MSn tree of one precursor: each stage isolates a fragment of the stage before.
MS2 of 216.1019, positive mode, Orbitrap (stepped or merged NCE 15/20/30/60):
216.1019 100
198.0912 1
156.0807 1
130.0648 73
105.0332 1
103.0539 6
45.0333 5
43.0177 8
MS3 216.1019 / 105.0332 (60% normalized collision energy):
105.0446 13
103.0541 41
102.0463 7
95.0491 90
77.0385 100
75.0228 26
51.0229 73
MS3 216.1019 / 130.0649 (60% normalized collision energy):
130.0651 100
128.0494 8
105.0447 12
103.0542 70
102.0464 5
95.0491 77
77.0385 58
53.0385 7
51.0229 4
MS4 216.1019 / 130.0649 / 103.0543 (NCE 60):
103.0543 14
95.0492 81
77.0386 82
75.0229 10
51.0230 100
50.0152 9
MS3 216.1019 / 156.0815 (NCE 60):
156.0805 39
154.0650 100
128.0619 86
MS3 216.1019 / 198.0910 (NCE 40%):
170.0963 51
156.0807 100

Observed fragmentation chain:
C13H14NO2+, minus C6H9NO gives C7H5O+
C13H14NO2+, minus C4H6O2 gives C9H8N+, minus CHN gives C8H7+
C13H14NO2+, minus C2H4O2 gives C11H10N+
C13H14NO2+, minus H2O gives C13H12NO+
Which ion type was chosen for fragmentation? [M+H-H2O]+. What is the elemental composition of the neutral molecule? C13H15NO3. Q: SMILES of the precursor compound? O=C(O)C1CCCN(C(=O)c2ccccc2)C1.
